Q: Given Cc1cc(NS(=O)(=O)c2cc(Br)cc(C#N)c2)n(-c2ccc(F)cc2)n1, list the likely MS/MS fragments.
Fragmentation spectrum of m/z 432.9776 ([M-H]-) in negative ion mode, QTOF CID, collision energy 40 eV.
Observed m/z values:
78.9199 292 Br-
135.0372 22
135.0395 23
179.0483 32
179.9455 437 C7H3BrN-
189.0701 155
190.0785 147 C10H9FN3-
195.9403 60
218.9561 568
243.9069 221 C7H3BrNO2S-
243.9524 963
257.9672 999
288.9786 48
369.0154 340
432.9795 676 C17H11BrFN4O2S-
CCS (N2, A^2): 185.6
